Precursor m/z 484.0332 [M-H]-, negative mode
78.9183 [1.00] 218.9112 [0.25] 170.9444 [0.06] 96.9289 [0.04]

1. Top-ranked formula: C22H20BrN3O3S
2. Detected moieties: amide; sulfonamide; benzene ring; aryl bromide
3. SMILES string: CC(=NNS(=O)(=O)c1ccc(Br)cc1)c1ccc(NC(=O)c2ccccc2C)cc1
4. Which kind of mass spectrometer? Orbitrap ID-X
5. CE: 60% (normalized)
